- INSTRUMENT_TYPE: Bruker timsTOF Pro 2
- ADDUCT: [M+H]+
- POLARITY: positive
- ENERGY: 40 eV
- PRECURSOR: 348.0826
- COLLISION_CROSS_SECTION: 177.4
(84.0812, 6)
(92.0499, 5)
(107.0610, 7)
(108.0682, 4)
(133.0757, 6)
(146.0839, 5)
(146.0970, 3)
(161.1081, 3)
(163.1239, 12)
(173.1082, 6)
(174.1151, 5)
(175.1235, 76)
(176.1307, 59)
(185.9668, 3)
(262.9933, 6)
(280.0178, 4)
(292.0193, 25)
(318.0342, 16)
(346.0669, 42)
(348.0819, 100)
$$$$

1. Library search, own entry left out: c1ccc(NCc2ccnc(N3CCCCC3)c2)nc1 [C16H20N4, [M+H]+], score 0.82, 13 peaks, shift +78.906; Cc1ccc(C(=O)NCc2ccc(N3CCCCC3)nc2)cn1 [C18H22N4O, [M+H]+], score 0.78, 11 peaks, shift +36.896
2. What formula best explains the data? C15H18BrN5
3. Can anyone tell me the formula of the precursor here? C15H19BrN5+
4. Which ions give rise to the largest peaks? 318.0342 C13H13BrN5+; 292.0193 C11H11BrN5+; 176.1307 C11H16N2+; 175.1235 C11H15N2+; 163.1239 C10H15N2+; 133.0757 C8H9N2+; 107.0610 C6H7N2+; 84.0812 C5H10N+
5. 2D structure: Brc1cnc(NCc2ccnc(N3CCCCC3)c2)nc1
